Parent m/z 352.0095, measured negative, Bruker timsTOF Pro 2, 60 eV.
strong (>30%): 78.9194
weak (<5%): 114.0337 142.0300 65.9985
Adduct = [M-H]-
Neutral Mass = 353.0164
Formula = C17H12BrN3O
Precursor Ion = C17H11BrN3O-
Diagnostic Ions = 78.9194 = bromide
Groups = aniline nitrogen, nitrile, benzene ring, aryl bromide
Smiles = N#Cc1ccc(NCc2ncc(-c3cccc(Br)c3)o2)cc1
Name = 4-({[5-(3-bromophenyl)-1,3-oxazol-2-yl]methyl}amino)benzonitrile
